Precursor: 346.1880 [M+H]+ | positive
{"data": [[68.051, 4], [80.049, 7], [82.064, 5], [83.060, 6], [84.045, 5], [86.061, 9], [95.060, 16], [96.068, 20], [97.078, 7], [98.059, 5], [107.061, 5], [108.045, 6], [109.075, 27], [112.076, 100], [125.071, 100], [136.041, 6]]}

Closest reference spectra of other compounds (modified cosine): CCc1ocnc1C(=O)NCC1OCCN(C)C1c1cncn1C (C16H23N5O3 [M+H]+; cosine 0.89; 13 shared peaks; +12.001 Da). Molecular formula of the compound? C17H23N5O3. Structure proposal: CN1CCOC(CNC(=O)c2conc2C2CC2)C1c1ccnn1C. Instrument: Bruker timsTOF Pro 2. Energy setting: 60 eV. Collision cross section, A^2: 183.9.
